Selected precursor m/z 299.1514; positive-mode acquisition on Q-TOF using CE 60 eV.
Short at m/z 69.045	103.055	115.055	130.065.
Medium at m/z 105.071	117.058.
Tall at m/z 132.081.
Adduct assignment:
[M+H]+
Formulas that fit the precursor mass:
C12H26O6S (-3.0 ppm), C16H18N4O2 (+3.8 ppm), C11H24FN2O4P (-5.5 ppm); 29 CHNOPSFCl formulas within 10 ppm
Which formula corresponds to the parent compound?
C16H18N4O2
Identify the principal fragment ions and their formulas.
132.081 C9H10N+; 117.058 C8H7N+; 105.071 C8H9+
Which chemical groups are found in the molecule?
amide; benzene ring; pyrazole
Annotated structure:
NC(=O)C1c2ccccc2CCN1C(=O)CCn1cccn1
